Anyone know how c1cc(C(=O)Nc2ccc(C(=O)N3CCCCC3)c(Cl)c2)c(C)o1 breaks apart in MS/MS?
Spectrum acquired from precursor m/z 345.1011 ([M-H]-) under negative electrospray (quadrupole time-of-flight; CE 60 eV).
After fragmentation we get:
81.035:26[C5H5O-] 89.024:6 89.027:26[C6H3N-] 90.035:22[C6H4N-] 92.050:12[C6H6N-] 93.035:2[C6H5O-] 117.022:4 118.029:3[C7H4NO-] 119.037:6 120.045:8[C7H6NO-] 173.070:4 201.104:100[C12H13N2O-] 209.074:3 237.079:11[C12H14ClN2O-]
